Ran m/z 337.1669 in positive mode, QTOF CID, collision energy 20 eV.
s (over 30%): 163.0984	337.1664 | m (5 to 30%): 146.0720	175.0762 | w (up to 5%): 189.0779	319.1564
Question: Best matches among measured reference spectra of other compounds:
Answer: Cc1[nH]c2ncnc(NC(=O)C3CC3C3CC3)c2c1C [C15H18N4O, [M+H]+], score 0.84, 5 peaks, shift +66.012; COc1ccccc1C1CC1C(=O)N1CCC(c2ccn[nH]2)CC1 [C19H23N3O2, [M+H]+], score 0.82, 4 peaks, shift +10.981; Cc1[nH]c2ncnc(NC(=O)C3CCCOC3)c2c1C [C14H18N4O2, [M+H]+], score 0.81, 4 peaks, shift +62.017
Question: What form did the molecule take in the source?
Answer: [M+H]+
Question: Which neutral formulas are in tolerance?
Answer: C19H20N4O2 (+3.0 ppm), C14H26FN2O4P (-5.4 ppm), C14H20F4N4O (+6.8 ppm), C16H21F5N2 (-8.5 ppm), C9H24N10S2 (-9.1 ppm); 41 CHNOPSFCl formulas within 10 ppm
Question: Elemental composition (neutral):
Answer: C19H20N4O2
Question: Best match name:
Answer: 3-hydroxy-N-(2-{[1,2,4]triazolo[4,3-a]pyridin-3-yl}ethyl)-5,6,7,8-tetrahydronaphthalene-2-carboxamide
Question: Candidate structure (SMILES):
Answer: O=C(NCCc1nnc2ccccn12)c1cc2c(cc1O)CCCC2
